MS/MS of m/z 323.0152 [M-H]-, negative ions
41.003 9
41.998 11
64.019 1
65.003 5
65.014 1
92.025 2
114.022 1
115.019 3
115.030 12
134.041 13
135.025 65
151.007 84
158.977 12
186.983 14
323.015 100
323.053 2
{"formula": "C15H11Cl2FN2O", "fragments": "151.007 C7H4ClN2-; 135.025 C8H4FO-; 134.041 C8H5FN-; 115.030 C7H3N2-; 41.998 CNO-", "smiles": "O=C(Cc1ccc(F)cc1)NN=Cc1ccc(Cl)cc1Cl", "instrument": "Orbitrap ID-X, MSn scans merged into one pseudo-MS2", "collision_energy": "stepped or merged NCE 20/30/40/60"}
